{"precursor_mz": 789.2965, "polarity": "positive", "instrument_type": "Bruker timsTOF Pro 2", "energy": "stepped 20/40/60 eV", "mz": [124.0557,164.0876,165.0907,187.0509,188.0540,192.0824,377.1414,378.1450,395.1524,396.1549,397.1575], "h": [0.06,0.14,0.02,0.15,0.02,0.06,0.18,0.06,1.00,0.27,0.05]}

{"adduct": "[2M+H]+", "neutral_mass": "394.1441", "formula": "C21H19FN4O3", "fragments": "377.1414 C21H18FN4O2+; 192.0824 C11H11FNO+; 164.0876 C10H11FN+", "rdbe": "14", "smiles": "Cc1nnc(-c2cccc(C(=O)NC3CCCN(c4ccccc4F)C3=O)c2)o1"}
